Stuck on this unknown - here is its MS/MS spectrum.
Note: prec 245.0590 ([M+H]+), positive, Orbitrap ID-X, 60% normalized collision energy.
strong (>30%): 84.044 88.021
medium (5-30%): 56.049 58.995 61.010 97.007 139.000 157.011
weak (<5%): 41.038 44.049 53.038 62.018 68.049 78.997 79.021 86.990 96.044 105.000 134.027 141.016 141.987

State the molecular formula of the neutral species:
C9H12N2O4S
Please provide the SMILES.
O=C1CCC(C(=O)N2CSCC2C(=O)O)N1
Identify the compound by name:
Pidotimod
